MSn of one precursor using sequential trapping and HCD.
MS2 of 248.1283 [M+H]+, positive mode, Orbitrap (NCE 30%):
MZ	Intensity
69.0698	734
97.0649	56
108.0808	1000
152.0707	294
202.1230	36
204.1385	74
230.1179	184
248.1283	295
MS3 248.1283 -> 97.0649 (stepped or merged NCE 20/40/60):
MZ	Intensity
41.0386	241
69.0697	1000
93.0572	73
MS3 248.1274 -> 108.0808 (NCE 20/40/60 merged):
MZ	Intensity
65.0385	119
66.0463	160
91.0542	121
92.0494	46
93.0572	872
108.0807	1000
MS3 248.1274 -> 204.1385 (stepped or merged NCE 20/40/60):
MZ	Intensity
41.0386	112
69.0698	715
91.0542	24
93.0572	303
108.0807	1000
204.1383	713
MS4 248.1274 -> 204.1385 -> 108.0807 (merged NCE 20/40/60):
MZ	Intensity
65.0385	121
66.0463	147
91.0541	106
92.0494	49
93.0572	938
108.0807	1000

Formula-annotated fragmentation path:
C14H18NO3+ -(C8H9NO2)-> C6H9O+
C14H18NO3+ -(C7H8O3)-> C7H10N+
C14H18NO3+ -(CO2)-> C13H18NO+ -(C6H8O)-> C7H10N+
formula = C14H17NO3
smiles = Cc1cc(NC(=O)C2CCCC2)ccc1C(=O)O
